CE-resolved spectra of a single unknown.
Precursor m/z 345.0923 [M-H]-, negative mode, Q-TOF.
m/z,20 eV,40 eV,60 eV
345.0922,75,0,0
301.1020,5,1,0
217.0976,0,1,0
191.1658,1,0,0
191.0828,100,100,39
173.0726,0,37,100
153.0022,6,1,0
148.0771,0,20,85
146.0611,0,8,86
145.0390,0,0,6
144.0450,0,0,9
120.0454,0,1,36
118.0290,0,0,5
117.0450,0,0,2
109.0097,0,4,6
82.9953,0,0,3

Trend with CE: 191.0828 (C10H11N2O2-) dominant early, 173.0726 (C10H9N2O-) dominant late.
fragments: 191.0828 C10H11N2O2-, 173.0726 C10H9N2O-, 148.0771 C9H10NO-, 146.0611 C9H8NO-, 120.0454 C7H6NO-
formula: C17H18N2O4S
smiles: O=C(O)CC(NC(=O)c1cc2c([nH]c1=O)CCCC2)c1cccs1
